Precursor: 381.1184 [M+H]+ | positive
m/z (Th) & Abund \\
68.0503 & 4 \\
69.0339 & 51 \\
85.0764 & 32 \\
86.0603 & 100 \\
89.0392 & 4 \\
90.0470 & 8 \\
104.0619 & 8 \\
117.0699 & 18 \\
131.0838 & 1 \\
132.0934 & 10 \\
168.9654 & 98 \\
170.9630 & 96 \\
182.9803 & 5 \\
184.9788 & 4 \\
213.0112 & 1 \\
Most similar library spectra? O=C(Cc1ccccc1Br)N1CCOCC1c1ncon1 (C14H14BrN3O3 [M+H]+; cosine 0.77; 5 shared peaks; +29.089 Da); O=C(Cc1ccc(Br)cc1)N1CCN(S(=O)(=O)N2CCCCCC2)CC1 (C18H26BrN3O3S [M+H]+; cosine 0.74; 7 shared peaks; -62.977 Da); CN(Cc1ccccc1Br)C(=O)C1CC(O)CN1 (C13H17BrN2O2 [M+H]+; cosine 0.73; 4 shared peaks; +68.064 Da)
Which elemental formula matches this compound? C18H25BrN2O2
Which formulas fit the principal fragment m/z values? 132.0934 C10H12+, 117.0699 C9H9+, 86.0603 C4H8NO+, 85.0764 C4H9N2+, 69.0339 C4H5O+
Can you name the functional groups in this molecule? amide, benzene ring, aryl bromide
Translate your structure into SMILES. c1cc(C(C)(C)CNC(=O)CCCNC(=O)C2CC2)ccc1Br
Record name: N-[2-(4-bromophenyl)-2-methylpropyl]-4-(cyclopropylformamido)butanamide
MS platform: Bruker timsTOF Pro 2
CE: 60 eV
CCS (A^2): 184.1
